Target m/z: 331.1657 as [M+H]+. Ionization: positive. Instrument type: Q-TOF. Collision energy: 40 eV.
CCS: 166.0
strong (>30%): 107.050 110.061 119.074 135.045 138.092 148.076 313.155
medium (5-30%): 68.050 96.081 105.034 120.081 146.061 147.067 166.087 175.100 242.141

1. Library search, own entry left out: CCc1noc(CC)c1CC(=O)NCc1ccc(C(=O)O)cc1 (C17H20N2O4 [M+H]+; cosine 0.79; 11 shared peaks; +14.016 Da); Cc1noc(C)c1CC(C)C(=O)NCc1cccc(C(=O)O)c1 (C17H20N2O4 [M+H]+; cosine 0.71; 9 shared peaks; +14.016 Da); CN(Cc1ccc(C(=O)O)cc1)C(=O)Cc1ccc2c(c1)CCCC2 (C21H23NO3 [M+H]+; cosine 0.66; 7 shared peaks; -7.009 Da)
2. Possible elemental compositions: C18H28ClFS (0.0 ppm), C18H22N2O4 (+1.4 ppm), C12H28Cl2N4O2 (-1.5 ppm), C16H24F2N2OS (+2.1 ppm), C9H27N6O3PS (-5.7 ppm); 47 CHNOPSFCl formulas within 10 ppm
3. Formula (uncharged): C18H22N2O4
4. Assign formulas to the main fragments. 138.092 C8H12NO+, 135.045 C8H7O2+, 110.061 C6H8NO+
5. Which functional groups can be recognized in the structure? carboxylic acid; amide; benzene ring
6. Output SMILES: Cc1noc(C)c1CC(C)C(=O)N(C)Cc1ccc(C(=O)O)cc1
